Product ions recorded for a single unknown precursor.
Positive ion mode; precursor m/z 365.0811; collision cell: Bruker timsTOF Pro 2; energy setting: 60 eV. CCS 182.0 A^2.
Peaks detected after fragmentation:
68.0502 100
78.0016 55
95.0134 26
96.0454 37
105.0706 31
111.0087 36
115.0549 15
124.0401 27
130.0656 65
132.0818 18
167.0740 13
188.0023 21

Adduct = [M+H]+
Formula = C16H16N2O6S
Smiles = CNS(=O)(=O)c1ccc(C(=O)N2Cc3ccccc3CC2C(=O)O)o1
Name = 2-[5-(methylsulfamoyl)furan-2-carbonyl]-1,2,3,4-tetrahydroisoquinoline-3-carboxylic acid
